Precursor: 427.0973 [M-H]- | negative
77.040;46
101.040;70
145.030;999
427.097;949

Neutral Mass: 428.1042
Formula: C21H20N2O6S
Groups: amide; sulfonamide; benzene ring; morpholine
Smiles: Cc1ccc(NC(=O)c2cc(=O)c3ccccc3o2)cc1S(=O)(=O)N1CCOCC1
Instrument: Bruker timsTOF Pro 2
Collision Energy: 20/40/60 eV combined
Ccs: 203.3
